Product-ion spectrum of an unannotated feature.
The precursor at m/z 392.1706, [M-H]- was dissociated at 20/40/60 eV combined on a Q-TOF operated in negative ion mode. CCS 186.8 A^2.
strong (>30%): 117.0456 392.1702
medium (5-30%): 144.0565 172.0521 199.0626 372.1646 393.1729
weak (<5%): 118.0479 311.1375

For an [M-H]- ion, the uncharged species has mass 392.1706 + 1.0073 = 393.1779 Da.
Neutral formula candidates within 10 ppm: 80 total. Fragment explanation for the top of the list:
C19H22F3N5O +0.6 ppm, 94%
C15H24N9O2P -3.0 ppm, 87%
C17H27F3N3O2P -3.6 ppm, 89%
C16H23N7O5 +4.6 ppm, 87%
Scoring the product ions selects C19H22F3N5O (mass error +0.6 ppm, RDBE 10).
Sub-formulas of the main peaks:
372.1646 C19H20F2N5O-, loss of hydrogen fluoride (FH)
199.0626 C10H7N4O-, loss of C9H14F3N
144.0565 C8H6N3-, loss of C11H15F3N2O
Give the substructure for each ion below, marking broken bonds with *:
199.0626 *C(=O)NCc1ncnn1-c1ccccc1
144.0565 *c1ncnn1-c1ccccc1
Annotated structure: N-[(1-phenyl-1H-1,2,4-triazol-5-yl)methyl]-9-(trifluoromethyl)-6-azaspiro[3.5]nonane-6-carboxamide (C19H22F3N5O), O=C(NCc1ncnn1-c1ccccc1)N1CCC(C(F)(F)F)C2(CCC2)C1
Alternative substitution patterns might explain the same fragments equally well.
